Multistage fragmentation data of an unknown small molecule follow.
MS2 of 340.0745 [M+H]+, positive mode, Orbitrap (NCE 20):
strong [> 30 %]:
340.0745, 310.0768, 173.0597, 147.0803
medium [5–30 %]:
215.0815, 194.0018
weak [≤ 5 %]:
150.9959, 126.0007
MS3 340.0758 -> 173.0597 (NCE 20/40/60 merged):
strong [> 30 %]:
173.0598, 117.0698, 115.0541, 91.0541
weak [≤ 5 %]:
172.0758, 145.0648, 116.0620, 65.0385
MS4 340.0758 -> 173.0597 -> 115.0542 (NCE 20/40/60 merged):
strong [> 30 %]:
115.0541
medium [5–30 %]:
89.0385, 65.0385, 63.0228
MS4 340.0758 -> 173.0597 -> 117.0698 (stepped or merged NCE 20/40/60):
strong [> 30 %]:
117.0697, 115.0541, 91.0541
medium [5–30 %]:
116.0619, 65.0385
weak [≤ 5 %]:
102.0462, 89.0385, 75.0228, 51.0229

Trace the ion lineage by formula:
C17H14N3O3S+ -(C6H5N3OS)-> C11H9O2+ -(C2H2O2)-> C9H7+
C17H14N3O3S+ -(C6H5N3OS)-> C11H9O2+ -(C2O2)-> C9H9+
1. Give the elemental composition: C17H13N3O3S
2. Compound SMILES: Cc1ccc2c(C)c(C(=O)Nc3nonc3-c3cccs3)oc2c1
